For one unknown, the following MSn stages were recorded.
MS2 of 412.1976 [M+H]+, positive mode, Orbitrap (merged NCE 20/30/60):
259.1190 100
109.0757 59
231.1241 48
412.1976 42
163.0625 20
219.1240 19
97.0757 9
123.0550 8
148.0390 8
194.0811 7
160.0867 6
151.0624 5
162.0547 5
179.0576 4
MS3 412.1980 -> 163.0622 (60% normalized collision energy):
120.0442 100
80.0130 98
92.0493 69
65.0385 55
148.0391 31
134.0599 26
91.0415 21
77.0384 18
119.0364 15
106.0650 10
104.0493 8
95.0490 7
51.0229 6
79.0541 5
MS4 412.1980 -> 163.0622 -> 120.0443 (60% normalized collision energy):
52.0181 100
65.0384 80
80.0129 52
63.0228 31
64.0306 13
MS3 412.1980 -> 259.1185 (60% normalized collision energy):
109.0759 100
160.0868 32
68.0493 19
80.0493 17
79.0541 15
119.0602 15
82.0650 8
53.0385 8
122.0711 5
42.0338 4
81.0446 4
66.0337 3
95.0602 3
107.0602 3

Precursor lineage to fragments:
C21H26N5O4+ -(C8H11NO2)-> C13H15N4O2+
Question: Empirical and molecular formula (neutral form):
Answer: C21H25N5O4
Question: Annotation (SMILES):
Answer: COc1ccc(NC(=O)Cn2c(-n3nc(C)cc3C)nc(C)c(C)c2=O)c(OC)c1
